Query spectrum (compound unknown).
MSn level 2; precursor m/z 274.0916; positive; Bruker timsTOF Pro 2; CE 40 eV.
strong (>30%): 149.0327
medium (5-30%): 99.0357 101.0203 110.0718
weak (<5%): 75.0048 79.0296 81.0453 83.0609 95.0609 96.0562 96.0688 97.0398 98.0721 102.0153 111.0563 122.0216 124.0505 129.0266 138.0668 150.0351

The [M+H]+ assignment implies a neutral mass of 274.0916 - 1.0073 = 273.0843 Da.
Tolerance 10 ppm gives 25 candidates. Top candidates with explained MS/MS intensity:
C7H11F4N5O2 -2.1 ppm, 97%
C10H10F3N5O +2.1 ppm, 100%
C12H11N5O3 -6.8 ppm, 96%
Looks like C10H10F3N5O is the answer: fragments fit, +2.1 ppm, RDBE 7.
Given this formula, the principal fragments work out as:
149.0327 C5H4F3N2+, loss of C5H7N3O
124.0505 C5H6N3O+, loss of C5H5F3N2
110.0718 C5H8N3+, loss of C5H3F3N2O
102.0153 C4H2F2N+, loss of C6H9FN4O
99.0357 C4H4FN2+, loss of C6H7F2N3O
98.0721 C4H8N3+, loss of C6H3F3N2O
83.0609 C4H7N2+, loss of C6H4F3N3O
Fragment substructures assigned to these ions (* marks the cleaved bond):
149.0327 *Cn1ccc(C(F)(F)F)n1
124.0505 *C(=O)Nc1cnn(C)c1
98.0721 *Nc1cnn(C)c1
83.0609 *c1cnn(C)c1
Structure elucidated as Cn1cc(NC(=O)Cn2ccc(C(F)(F)F)n2)cn1; its formula is C10H10F3N5O.
